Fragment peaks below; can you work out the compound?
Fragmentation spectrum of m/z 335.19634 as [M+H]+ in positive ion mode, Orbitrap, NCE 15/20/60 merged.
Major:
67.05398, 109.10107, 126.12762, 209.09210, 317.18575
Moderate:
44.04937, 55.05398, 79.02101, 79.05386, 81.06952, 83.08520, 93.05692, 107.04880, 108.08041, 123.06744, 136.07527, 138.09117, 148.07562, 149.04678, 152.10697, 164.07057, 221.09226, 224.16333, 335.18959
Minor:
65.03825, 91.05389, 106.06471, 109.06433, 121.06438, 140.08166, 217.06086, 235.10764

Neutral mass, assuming [M+H]+: 335.19634 - 1.0073 = 334.1891 Da.
Candidates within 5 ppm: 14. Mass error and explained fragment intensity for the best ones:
C16H28F2N2OS +0.1 ppm, 90%
C18H26N2O4 -0.6 ppm, 98%
C13H27ClN6O2 +2.0 ppm, 87%
C11H26N8O2S -2.6 ppm, 92%
Preferred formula C18H26N2O4 -- -0.6 ppm, RDBE 7, strongest fragment support.
Consistent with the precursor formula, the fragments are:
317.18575 C18H25N2O3+, loss of water (H2O)
209.09210 C10H13N2O3+, loss of C8H14O
126.12762 C8H16N+, loss of C10H11NO4
109.10107 C8H13+, loss of C10H14N2O4
67.05398 C5H7+, loss of C13H20N2O4
Fragment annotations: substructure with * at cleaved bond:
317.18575 *C(CNC(=O)C(=O)Nc1cc(C)ccc1OC)C1CCCCC1
209.09210 *NC(=O)C(=O)Nc1cc(C)ccc1OC
126.12762 *NCC(*)C1CCCCC1
109.10107 *CC(*)C1CCCCC1
Identified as COc1ccc(C)cc1NC(=O)C(=O)NCC(O)C1CCCCC1 (molecular formula C18H26N2O4).
